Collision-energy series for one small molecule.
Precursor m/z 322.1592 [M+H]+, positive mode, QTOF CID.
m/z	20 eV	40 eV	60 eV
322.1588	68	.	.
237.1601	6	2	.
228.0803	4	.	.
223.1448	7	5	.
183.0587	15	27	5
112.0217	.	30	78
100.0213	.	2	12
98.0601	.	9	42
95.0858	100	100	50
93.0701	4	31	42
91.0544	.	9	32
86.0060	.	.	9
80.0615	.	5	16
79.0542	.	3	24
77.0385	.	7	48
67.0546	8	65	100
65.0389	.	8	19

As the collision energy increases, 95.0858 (C7H11+) gives way to 67.0546 (C5H7+) as the dominant ion.
Fragments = 183.0587 C8H11N2OS+, 112.0217 C5H6NS+, 100.0213 C4H6NS+, 98.0601 C5H8NO+, 95.0858 C7H11+, 93.0701 C7H9+, 91.0544 C7H7+, 80.0615 C6H8+
Formula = C16H23N3O2S
Smiles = C(=O)(CN1CCOC(c2nccs2)C1)NC(C1CC1)C1CC1
